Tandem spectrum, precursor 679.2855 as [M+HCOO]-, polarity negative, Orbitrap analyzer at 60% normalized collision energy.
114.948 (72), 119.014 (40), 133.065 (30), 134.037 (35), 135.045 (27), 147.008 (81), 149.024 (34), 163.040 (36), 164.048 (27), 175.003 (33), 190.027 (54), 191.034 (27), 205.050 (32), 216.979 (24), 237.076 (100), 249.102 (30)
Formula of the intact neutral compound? C35H42N2O9
Note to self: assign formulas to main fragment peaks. 249.102 C16H13N2O-, 237.076 C12H13O5-, 205.050 C11H9O4-, 163.040 C9H7O3-, 149.024 C8H5O3-, 135.045 C8H7O2-, 134.037 C8H6O2-, 133.065 C9H9O-
Structural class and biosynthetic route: Alkaloids / Tryptophan alkaloids
Deduced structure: O(C)c1c(OC)cc(C=CC(=O)OC2CC3CN4CCc5c([nH]c6cc(OC)ccc56)C4CC3C(C(=O)OC)C2OC)cc1OC
Proposed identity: rescinnamine
Source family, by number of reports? Apocynaceae
